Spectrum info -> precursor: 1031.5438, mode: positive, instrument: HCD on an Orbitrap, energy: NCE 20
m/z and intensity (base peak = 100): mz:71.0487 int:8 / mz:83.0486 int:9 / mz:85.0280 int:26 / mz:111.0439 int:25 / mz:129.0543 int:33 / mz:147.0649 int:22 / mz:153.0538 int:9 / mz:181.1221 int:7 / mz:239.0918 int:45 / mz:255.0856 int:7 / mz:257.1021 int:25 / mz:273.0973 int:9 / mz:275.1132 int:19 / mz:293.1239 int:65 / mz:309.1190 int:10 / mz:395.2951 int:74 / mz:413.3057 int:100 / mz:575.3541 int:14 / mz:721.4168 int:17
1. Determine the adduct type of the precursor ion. [M+H-H2O]+
2. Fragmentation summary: 309.1190 C12H21O9+; 293.1239 C12H21O8+; 147.0649 C6H11O4+; 129.0543 C6H9O3+; 111.0439 C6H7O2+; 85.0280 C4H5O2+; 83.0486 C5H7O+; 71.0487 C4H7O+
3. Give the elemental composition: C51H84O22
4. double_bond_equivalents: 10
5. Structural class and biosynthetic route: Terpenoids > Steroids
6. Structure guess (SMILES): COC1(CCC(C)COC2OC(CO)C(O)C(O)C2O)OC2CC3C4CC=C5CC(OC6OC(CO)C(OC7OC(CO)C(O)C7O)C(OC7OC(C)C(O)C(O)C7O)C6O)CCC5(C)C4CCC3(C)C2C1C
